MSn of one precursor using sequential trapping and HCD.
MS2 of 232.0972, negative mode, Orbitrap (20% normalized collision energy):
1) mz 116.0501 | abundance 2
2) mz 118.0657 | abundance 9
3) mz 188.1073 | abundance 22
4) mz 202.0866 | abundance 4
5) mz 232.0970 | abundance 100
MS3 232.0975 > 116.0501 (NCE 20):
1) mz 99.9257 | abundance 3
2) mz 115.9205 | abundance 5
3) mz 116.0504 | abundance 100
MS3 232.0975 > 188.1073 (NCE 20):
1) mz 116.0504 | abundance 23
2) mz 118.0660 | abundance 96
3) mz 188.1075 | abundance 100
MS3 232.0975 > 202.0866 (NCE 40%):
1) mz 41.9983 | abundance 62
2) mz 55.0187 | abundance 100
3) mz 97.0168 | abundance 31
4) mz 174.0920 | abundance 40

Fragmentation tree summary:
C13H14NO3- -(C5H8O3)-> C8H6N-
C13H14NO3- -(CO2)-> C12H14NO-
C13H14NO3- -(CH2O)-> C12H12NO2-
What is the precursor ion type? [M-H]-. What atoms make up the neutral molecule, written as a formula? C13H15NO3. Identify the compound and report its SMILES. Cc1ccc(CN2CC(C(=O)O)CC2=O)cc1.
